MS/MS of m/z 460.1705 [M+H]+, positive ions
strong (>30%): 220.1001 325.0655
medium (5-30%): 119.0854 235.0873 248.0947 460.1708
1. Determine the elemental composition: C26H25N3O3S
2. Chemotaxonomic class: Organoheterocyclic compounds > Quinolines and derivatives > Phenylquinolines
3. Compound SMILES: c1cccc(-c2nc3ccccc3c(C(=O)NC(CC)c3ccccc3)c2NS(C)(=O)=O)c1
4. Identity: Pavinetant
5. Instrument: Orbitrap ID-X
6. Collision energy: NCE 30%
